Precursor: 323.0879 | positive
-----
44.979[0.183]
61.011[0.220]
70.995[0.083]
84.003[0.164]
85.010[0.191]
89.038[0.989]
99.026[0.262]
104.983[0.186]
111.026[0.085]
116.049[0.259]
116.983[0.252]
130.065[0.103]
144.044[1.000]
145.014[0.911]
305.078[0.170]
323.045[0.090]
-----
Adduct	[M+H]+
Candidate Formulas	C15H18N2O2S2 (-1.1 ppm), C14H14N2O7 (+1.6 ppm), C11H15FN2O8 (-1.9 ppm); 43 CHNOPSFCl formulas within 5 ppm
Formula	C15H18N2O2S2
Fragments	145.014 C6H9S2+, 144.044 C9H6NO+, 99.026 C5H7S+
Smiles	O=C(NCC1(O)CSCCSC1)c1cc2ccccc2[nH]1
Instrument	Orbitrap ID-X, MSn scans merged into one pseudo-MS2
Collision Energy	NCE 20/30/40/60 merged
